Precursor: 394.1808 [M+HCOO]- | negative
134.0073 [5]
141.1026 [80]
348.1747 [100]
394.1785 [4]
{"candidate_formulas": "C18H27N3O2S (+0.6 ppm), C15H26ClF2N5 (-5.4 ppm), C13H25F2N7S (-9.8 ppm); 39 CHNOPSFCl formulas within 10 ppm", "formula": "C18H27N3O2S", "smiles": "CCSc1ccc(C(C)NC(=O)N2CCC(CC(N)=O)CC2)cc1", "instrument": "Bruker timsTOF Pro 2", "collision_energy": "20/40/60 eV combined", "ccs": "196.2"}
